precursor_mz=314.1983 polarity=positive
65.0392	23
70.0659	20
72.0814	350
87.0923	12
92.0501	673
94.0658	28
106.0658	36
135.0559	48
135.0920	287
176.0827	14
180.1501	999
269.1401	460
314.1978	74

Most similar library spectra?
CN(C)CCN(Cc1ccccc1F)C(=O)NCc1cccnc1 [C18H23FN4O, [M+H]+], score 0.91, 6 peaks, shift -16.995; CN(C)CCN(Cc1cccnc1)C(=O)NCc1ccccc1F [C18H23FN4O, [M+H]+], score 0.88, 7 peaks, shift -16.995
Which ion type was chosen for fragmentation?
[M+H]+
Give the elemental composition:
C17H23N5O
Does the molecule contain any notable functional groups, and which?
tertiary amine, urea, pyridine
Elucidated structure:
CN(C)CCN(Cc1cccnc1)C(=O)NCc1cccnc1
Best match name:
3-[2-(dimethylamino)ethyl]-1,3-bis[(pyridin-3-yl)methyl]urea
MS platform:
Bruker timsTOF Pro 2
Collision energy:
20/40/60 eV combined
CCS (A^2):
175.8
